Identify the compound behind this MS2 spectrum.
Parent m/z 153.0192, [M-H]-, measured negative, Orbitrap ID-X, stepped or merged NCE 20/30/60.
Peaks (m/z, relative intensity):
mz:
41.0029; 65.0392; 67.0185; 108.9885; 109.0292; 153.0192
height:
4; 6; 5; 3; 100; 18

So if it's [M-H]-, the molecule itself is 153.0192 + 1.0073 = 154.0265 Da.
My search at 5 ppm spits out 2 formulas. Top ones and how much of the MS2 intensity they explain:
C5H8F2OS +0.5 ppm, 13%
C7H6O4 -0.9 ppm, 97%
A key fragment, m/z 109.0292, matches C6H5O2- derived from C7H6O4 and has no counterpart in C5H8F2OS.
Chosen: C7H6O4. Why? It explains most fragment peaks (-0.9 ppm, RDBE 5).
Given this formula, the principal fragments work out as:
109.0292 C6H5O2-, loss of carbon dioxide (CO2)
65.0392 C5H5-, loss of C2O4
Interpreted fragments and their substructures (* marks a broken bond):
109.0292 *c1cc(O)cc(O)c1
Top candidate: 3,5-DIHYDROXYBENZOIC ACID, C7H6O4, SMILES O=C(O)c1cc(O)cc(O)c1
What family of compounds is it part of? Benzene and substituted derivatives / Benzoic acids and derivatives
